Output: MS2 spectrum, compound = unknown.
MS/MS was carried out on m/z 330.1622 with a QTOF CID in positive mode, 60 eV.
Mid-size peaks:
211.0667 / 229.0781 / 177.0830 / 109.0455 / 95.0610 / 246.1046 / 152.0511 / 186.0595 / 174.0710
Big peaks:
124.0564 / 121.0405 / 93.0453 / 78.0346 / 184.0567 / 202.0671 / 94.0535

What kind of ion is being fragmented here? [M+H]+
Molecular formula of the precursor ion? C18H21FN3O2+
Assigned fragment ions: 246.1046 C13H13FN3O+; 229.0781 C13H10FN2O+; 211.0667 C13H8FN2+; 186.0595 C11H7FN2+; 152.0511 C8H7FNO+; 124.0564 C7H7FN+; 109.0455 C7H6F+; 93.0453 C5H5N2+
Fragment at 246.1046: C13H13FN3O+
Molecular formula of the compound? C18H20FN3O2
What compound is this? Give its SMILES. Cc1cc(NC(=O)c2ccc(NC(=O)C(C)(C)C)nc2)ccc1F
